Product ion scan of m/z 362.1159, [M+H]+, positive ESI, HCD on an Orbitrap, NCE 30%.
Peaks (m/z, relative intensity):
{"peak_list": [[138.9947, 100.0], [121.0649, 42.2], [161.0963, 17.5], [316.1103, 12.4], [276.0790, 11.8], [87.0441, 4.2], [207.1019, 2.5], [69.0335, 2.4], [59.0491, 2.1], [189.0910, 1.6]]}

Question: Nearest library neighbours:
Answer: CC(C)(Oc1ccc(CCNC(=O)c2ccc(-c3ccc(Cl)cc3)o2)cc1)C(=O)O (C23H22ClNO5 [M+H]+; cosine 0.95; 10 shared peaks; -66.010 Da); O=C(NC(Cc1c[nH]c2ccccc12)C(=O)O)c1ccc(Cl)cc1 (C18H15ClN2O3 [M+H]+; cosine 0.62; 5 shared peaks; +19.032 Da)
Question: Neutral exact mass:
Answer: 361.1081
Question: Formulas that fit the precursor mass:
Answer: C10H13F6N7O (+0.1 ppm), C14H23ClF3NO2S (-1.1 ppm), C19H20ClNO4 (+1.5 ppm), C17H22ClF2NOS (+2.1 ppm), C15H18F3N3O2S (+4.0 ppm); 48 CHNOPSFCl formulas within 5 ppm
Question: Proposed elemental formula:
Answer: C19H20ClNO4
Question: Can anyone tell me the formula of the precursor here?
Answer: C19H21ClNO4+
Question: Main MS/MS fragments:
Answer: 316.1103 C18H19ClNO2+; 276.0790 C15H15ClNO2+; 161.0963 C11H13O+; 138.9947 C7H4ClO+; 121.0649 C8H9O+; 87.0441 C4H7O2+
Question: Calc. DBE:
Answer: 10
Question: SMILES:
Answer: CC(C)(Oc1ccc(CCNC(=O)c2ccc(Cl)cc2)cc1)C(=O)O
Question: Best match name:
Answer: bezafibrate
